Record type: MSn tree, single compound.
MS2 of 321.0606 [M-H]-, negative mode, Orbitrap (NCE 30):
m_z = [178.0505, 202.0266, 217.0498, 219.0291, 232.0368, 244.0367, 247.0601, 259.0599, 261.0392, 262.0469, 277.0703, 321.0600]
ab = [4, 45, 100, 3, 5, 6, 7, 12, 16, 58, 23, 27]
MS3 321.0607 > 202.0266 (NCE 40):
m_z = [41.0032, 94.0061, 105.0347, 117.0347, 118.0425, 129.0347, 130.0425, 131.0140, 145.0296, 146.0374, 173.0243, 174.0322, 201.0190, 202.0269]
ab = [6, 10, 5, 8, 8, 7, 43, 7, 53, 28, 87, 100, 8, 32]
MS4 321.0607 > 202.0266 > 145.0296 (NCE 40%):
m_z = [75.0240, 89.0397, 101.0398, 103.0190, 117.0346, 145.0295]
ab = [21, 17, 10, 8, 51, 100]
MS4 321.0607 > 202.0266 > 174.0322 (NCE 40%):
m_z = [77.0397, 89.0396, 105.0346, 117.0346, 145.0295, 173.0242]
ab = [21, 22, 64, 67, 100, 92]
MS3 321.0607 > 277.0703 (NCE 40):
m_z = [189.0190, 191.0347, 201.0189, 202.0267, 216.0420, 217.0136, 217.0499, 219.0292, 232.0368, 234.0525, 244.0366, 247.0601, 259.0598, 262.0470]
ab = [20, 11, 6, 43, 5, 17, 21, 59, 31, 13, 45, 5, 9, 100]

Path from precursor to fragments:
C15H13O8- -(C4H7O4)-> C11H6O4- -(C2HO2)-> C9H5O2-
C15H13O8- -(C4H7O4)-> C11H6O4- -(CO)-> C10H6O3-
C15H13O8- -(CO2)-> C14H13O6-
Composition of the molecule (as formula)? C15H14O8
SMILES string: COC(=O)c1c(O)c(O)cc2oc3c(c(=O)c12)COC(C)(O)C3
So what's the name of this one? methyl 3,7,8-trihydroxy-3-methyl-10-oxo-1,4-dihydropyrano[4,3-b]chromene-9-carboxylate
